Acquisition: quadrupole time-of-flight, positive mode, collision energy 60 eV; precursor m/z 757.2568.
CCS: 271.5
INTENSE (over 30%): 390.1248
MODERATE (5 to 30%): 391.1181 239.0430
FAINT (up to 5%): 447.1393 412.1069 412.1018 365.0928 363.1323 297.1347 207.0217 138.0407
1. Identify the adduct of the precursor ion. [2M+Na]+
2. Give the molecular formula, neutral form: C20H18FN3O3
3. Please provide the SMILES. COc1ccc(-n2cc(O)c(C(=O)NC3(c4cccc(F)c4)CC3)n2)cc1
4. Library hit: N-[1-(3-fluorophenyl)cyclopropyl]-4-hydroxy-1-(4-methoxyphenyl)-1H-pyrazole-3-carboxamide
